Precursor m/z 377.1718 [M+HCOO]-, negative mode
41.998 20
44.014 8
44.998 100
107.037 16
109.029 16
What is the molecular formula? C18H24N2O4
Peak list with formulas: 109.029 C6H5O2-, 107.037 C6H5NO-, 44.014 CH2NO-, 41.998 CNO-
Diagnostic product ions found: 41.998 = cyanate
Inferred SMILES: c1cc(OCCCC)ccc1NC(=O)NCCC(O)c1ccoc1
Which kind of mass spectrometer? Orbitrap ID-X
CE: NCE 60
